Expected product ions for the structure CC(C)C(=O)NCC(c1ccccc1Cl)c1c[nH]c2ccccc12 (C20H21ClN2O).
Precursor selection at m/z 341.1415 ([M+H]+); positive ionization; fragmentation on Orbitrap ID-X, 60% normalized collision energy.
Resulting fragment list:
[137.0154 100] <C8H6Cl+>
[154.0419 58] <C8H9ClN+>
[218.0966 48] <C16H12N+>
[118.0652 35] <C8H8N+>
[219.1044 31] <C16H13N+>
[119.0731 19] <C8H9N+>
[102.0464 15] <C8H6+>
[204.0810 12] <C15H10N+>
[43.0543 10] <C3H7+>
[142.0653 9] <C10H8N+>
[217.0889 8] <C16H11N+>
[254.0732 8] <C16H13ClN+>
